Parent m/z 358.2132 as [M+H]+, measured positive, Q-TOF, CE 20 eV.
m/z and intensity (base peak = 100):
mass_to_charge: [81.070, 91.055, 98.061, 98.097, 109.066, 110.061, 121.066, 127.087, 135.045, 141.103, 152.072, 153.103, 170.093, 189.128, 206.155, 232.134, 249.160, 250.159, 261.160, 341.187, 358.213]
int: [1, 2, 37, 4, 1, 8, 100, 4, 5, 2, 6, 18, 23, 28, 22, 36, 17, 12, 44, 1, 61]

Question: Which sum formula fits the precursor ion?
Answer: C20H28N3O3+
Question: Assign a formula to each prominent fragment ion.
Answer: 261.160 C15H21N2O2+; 232.134 C14H18NO2+; 206.155 C13H20NO+; 189.128 C13H17O+; 170.093 C7H12N3O2+; 153.103 C8H13N2O+; 121.066 C8H9O+; 98.061 C5H8NO+
Question: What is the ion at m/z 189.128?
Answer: C13H17O+
Question: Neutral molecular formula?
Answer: C20H27N3O3
Question: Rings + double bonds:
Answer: 9
Question: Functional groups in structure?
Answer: methoxy; urea; benzene ring
Question: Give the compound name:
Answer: 1-[(3,5-dimethyl-1,2-oxazol-4-yl)methyl]-3-{[1-(2-methoxyphenyl)cyclopentyl]methyl}urea
Question: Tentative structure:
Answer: COc1ccccc1C1(CNC(=O)NCc2c(C)noc2C)CCCC1
